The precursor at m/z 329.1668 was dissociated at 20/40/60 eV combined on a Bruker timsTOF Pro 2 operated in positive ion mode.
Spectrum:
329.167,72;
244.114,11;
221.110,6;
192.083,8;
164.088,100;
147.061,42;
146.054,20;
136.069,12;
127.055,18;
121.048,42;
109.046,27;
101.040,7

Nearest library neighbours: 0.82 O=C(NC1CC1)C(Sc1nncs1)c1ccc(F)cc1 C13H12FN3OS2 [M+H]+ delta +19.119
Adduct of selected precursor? [M+H]+
Which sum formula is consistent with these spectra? C19H21FN2O2
Q: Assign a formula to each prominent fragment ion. 164.088 C10H11FN+; 147.061 C10H8F+; 146.054 C10H7F+; 136.069 C9H9F+; 109.046 C7H6F+
Which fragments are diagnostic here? 109.046 = fluorobenzyl
Give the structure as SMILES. C1(NC(=O)C(c2ccc(F)cc2)N2CCCc3occc3C2)CC1
